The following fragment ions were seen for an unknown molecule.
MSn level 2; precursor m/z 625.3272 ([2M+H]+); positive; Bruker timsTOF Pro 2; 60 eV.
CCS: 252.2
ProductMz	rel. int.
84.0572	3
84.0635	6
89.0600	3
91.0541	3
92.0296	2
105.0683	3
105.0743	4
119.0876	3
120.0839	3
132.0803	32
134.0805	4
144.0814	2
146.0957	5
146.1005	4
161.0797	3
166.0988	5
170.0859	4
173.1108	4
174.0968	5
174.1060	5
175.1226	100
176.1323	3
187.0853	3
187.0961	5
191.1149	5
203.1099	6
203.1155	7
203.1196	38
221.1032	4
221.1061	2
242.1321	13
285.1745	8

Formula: C17H20N4O2
Name: 4-[(5-cyclopropyl-1,2,4-oxadiazol-3-yl)methyl]-3-(2-methylphenyl)piperazin-2-one
Smiles: Cc1ccccc1C1C(=O)NCCN1Cc1noc(C2CC2)n1
